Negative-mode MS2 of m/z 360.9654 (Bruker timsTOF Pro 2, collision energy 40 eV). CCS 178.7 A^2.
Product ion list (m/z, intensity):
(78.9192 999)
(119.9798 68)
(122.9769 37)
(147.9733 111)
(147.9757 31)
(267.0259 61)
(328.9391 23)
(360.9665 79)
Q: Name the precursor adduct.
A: [M-H]-
Q: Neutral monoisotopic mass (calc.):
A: 361.9725
Q: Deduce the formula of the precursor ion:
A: C15H10BrN2O2S-
Q: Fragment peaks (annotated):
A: 267.0259 C14H7N2O2S-, 119.9798 C5N2S-, 78.9192 Br-
Q: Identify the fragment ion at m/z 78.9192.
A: Br-
Q: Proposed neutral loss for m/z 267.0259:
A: CH3Br
Q: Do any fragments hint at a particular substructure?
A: 78.9192 = bromide
Q: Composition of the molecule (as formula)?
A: C15H11BrN2O2S
Q: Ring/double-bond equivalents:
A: 11
Q: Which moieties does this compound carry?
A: methoxy; benzene ring; thiophene; pyrimidine; aryl bromide
Q: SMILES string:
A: C(=Cc1nc2sc(Br)cc2c(=O)[nH]1)c1ccccc1OC
Q: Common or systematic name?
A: 6-bromo-2-[2-(2-methoxyphenyl)ethenyl]-3H,4H-thieno[2,3-d]pyrimidin-4-one
